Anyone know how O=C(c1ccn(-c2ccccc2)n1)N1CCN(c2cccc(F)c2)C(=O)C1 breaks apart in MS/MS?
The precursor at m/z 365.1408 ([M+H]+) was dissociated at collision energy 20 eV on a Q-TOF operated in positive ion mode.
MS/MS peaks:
150.072	5	C9H9FN+
171.056	100	C10H7N2O+
188.083	3
214.098	18	C12H12N3O+
337.147	14	C19H18FN4O+
365.142	88	C20H18FN4O2+
CCS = 190.2
